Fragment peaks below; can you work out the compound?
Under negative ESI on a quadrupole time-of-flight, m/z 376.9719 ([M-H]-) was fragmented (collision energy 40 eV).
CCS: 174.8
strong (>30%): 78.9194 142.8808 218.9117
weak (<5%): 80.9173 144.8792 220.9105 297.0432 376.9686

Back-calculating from [M-H]-, 376.9719 + 1.0073 yields a neutral mass of 377.9792 Da.
Allowing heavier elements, C14H11BrN4O2S fits at +1.5 ppm (RDBE 11).
How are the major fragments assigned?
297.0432 C14H9N4O2S-, loss of hydrogen bromide (BrH)
218.9117 C6H4BrO2S-, loss of C8H6N4
78.9194 Br-, loss of C14H10N4O2S; bromide
Verdict: O=S(=O)(Nc1cc(-c2ccncc2)n[nH]1)c1ccccc1Br (formula C14H11BrN4O2S).
